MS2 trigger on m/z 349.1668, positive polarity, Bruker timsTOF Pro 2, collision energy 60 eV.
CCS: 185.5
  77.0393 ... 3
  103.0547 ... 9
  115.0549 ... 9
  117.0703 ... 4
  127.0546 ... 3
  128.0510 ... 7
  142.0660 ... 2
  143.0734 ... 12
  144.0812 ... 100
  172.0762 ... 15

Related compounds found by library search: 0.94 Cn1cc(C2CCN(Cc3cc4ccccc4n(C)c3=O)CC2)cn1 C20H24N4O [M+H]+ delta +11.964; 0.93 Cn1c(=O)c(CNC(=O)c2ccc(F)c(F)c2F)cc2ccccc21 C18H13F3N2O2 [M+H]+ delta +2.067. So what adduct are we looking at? [M+H]+. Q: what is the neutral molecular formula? C20H20N4O2. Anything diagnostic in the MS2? 77.0393 = phenyl. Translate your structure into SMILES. CCc1nn(Cc2cc3ccccc3n(C)c2=O)c(=O)c(C#N)c1CC.
